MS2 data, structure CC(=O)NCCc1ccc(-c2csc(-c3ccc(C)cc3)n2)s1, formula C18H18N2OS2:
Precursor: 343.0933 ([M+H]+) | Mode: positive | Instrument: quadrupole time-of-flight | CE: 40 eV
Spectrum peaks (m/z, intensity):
strong (>30%): 134.0191 284.0570 [C16H14NS2+]
medium (5-30%): 123.0267 166.9990 272.0566 [C15H14NS2+] 286.0539
weak (<5%): 239.0760 271.0477 [C15H13NS2+]
Ion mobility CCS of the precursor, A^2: 176.8
